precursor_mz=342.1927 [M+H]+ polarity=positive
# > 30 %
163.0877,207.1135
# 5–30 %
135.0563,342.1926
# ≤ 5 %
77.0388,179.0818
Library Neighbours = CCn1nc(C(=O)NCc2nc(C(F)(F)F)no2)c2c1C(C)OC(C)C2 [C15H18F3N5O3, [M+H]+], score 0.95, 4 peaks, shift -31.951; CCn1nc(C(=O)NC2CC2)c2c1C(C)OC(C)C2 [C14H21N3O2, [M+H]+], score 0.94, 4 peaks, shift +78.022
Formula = C18H23N5O2
Groups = amide; pyrazole; pyrimidine
Smiles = CCn1nc(C(=O)N2CCc3ncncc3C2)c2c1C(C)OC(C)C2
Instrument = Bruker timsTOF Pro 2
Collision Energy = stepped 20/40/60 eV
Ccs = 184.3
